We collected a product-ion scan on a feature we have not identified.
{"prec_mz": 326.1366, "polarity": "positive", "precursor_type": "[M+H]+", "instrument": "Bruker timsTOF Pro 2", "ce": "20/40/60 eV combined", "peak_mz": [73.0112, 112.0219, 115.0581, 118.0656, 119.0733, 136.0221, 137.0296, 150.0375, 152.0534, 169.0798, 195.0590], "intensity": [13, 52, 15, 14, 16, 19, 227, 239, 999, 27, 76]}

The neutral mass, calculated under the [M+H]+ assumption, is 326.1366 - 1.0073 = 325.1293 Da.
Accurate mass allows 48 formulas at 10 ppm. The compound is C15H23N3OS2 (+3.3 ppm, 6 rings plus double bonds).
Reading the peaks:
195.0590 C9H11N2OS+, loss of C6H13NS
152.0534 C8H10NS+, loss of C7H14N2OS
150.0375 C8H8NS+, loss of C7H16N2OS
137.0296 C7H7NS+, loss of C8H17N2OS
112.0219 C5H6NS+, loss of C10H18N2OS
Fragment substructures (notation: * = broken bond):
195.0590 *C(=O)NC(c1ncc(C)s1)C1CC1
152.0534 *C(c1ncc(C)s1)C1CC1
150.0375 *C(c1ncc(C)s1)C1CC1
137.0296 *c1cnc(C(*)C2CC2)s1
The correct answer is 1-[cyclopropyl(5-methyl-1,3-thiazol-2-yl)methyl]-3-{[1-(methylsulfanyl)cyclobutyl]methyl}urea, C15H23N3OS2, SMILES CSC1(CNC(=O)NC(c2ncc(C)s2)C2CC2)CCC1.
Configuration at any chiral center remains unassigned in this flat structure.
